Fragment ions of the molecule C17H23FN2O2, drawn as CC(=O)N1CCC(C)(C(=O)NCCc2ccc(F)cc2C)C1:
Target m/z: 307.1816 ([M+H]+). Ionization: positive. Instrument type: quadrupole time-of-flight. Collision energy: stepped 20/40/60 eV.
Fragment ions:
strong (>30%): 84.0809 307.1822
medium (5-30%): 137.0767 126.0919 265.1713
weak (<5%): 115.0547 82.0652 266.1678 117.0703 68.0497 112.0763 91.0544
CCS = 166.3
